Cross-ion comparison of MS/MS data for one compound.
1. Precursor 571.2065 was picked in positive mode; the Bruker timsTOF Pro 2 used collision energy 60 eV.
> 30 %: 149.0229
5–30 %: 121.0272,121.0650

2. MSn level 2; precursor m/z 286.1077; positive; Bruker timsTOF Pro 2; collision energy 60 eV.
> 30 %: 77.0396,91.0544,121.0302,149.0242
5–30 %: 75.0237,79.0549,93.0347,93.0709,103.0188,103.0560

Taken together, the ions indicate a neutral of 285.0996 from 571.2065 as [2M+H]+, 285.1004 from 286.1077 as [M+H]+.
Q: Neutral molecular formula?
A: C16H15NO4
Q: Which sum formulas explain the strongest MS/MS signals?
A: from the [M+H]+ precursor, 149.0242 C8H5O3+, 121.0302 C7H5O2+, 103.0560 C8H7+, 91.0544 C7H7+, 77.0396 C6H5+
Q: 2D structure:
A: O=C(O)c1ccc(C(=O)N2CCCC2c2ccco2)cc1
